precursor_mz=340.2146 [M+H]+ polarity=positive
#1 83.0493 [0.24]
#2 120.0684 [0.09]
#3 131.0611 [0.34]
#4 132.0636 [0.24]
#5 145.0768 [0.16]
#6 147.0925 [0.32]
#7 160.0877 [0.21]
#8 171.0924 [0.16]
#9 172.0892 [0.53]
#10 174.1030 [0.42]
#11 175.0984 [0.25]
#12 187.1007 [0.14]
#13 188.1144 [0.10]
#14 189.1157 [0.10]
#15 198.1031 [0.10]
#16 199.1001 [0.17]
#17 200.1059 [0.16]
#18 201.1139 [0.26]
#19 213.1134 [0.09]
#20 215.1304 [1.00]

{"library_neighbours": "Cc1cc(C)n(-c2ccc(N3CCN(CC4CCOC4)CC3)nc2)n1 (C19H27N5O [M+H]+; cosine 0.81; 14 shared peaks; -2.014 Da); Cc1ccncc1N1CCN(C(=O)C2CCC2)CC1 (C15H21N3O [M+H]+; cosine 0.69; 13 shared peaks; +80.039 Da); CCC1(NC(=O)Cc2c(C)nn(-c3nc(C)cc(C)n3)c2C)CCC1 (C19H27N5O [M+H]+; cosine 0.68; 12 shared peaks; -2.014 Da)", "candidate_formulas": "C15H33NO5S (-1.8 ppm), C11H27ClFN9 (+3.3 ppm), C19H25N5O (+4.2 ppm), C19H33NS2 (+5.5 ppm), C11H29N7O3S (+6.1 ppm); 21 CHNOPSFCl formulas within 10 ppm", "formula": "C19H25N5O", "groups": "amide, pyridine, piperazine, pyrazole", "smiles": "Cc1cc(C)n(-c2ccc(N3CCN(C(=O)C4CC4C)CC3)nc2)n1", "instrument": "Bruker timsTOF Pro 2", "collision_energy": "60 eV"}
